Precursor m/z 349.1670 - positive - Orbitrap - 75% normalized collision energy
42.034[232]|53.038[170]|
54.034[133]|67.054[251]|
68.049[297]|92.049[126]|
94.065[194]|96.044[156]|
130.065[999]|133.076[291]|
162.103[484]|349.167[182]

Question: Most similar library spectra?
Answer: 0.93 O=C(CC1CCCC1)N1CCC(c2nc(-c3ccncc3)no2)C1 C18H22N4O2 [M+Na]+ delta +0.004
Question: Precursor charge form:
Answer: [M+H]+
Question: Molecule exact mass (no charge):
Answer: 348.1586
Question: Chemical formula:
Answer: C20H20N4O2
Question: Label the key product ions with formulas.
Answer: 162.103 C9H12N3+, 133.076 C8H9N2+, 130.065 C9H8N+, 68.049 C4H6N+, 67.054 C5H7+
Question: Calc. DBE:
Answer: 13
Question: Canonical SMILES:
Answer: Cc1cc(N2CC3C(=O)N(c4ccccc4)C(=O)C3C2)nc(C2CC2)n1
